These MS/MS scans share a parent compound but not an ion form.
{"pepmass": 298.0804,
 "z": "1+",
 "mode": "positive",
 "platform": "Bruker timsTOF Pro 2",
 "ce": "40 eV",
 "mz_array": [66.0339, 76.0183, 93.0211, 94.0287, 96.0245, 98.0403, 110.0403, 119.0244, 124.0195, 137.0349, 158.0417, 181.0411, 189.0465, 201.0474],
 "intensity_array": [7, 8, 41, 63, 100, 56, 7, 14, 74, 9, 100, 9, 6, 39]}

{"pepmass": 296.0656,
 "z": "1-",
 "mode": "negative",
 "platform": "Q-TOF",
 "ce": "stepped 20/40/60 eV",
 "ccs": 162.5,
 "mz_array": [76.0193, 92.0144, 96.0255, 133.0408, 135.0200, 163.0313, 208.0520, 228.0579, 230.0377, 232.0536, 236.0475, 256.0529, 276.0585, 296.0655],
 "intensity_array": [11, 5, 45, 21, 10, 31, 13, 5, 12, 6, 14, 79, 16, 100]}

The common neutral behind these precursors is 297.0731 from 298.0804 as [M+H]+, 297.0729 from 296.0656 as [M-H]-.
Question: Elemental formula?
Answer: C13H10F3N3O2
Question: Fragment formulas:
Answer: from the [M-H]- precursor, 276.0585 C13H8F2N3O2-; 256.0529 C13H7FN3O2-; 163.0313 C8H4FN2O-; 133.0408 C7H5N2O-; 96.0255 C5H3FN-
Question: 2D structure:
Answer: O=C(Nc1cccc(OCC(F)F)n1)c1cncc(F)c1
